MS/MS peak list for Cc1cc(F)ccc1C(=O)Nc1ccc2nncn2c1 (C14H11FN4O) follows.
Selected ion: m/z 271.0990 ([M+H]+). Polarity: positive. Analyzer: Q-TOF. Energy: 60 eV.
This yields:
strong (>30%): 83.0296 109.0457 [C7H6F+]
medium (5-30%): 81.0451 107.0491 108.0565 137.0406 [C8H6FO+]
weak (<5%): 107.0249 135.0671
Collision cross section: 165.1
